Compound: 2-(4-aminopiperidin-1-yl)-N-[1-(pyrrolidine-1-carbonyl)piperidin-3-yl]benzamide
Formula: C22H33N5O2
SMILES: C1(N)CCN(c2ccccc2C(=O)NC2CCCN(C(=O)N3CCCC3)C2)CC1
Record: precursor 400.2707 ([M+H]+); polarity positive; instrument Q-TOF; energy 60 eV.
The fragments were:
[160.0762,100] / [168.0812,10] / [132.0813,9] / [186.0918,8]
[117.0580,7] / [130.0655,5] / [118.0655,4] / [98.0607,4]
[134.0604,4] / [185.1078,3] / [84.0811,3] / [145.0523,3]
[131.0664,2] / [132.0450,2]
CCS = 203.4
